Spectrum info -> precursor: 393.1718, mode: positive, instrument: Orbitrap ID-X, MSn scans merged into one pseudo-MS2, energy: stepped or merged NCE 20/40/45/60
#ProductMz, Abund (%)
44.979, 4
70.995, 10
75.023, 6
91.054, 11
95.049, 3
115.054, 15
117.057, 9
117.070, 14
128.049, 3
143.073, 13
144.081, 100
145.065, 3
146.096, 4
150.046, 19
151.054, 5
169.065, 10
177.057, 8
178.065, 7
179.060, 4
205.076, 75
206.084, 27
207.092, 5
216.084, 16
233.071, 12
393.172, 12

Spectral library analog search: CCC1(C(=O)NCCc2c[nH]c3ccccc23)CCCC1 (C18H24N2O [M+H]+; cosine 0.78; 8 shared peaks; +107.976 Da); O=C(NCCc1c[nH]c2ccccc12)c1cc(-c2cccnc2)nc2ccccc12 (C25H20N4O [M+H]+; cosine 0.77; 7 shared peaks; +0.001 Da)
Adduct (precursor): [M+H]+
Formulas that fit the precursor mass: C12H19F3N10O2 (+0.2 ppm), C25H20N4O (+2.1 ppm), C11H26F2N6O5S (-2.1 ppm), C19H30F2O2S2 (-2.6 ppm), C14H28N6O3S2 (-4.9 ppm); 56 CHNOPSFCl formulas within 5 ppm
Deduce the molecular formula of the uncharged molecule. C25H20N4O
Q: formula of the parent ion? C25H21N4O+
Label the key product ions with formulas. 206.084 C14H10N2+, 205.076 C14H9N2+, 144.081 C10H10N+
In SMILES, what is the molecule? O=C(NCCc1c[nH]c2ccccc12)c1cc(-c2ccncc2)nc2ccccc12
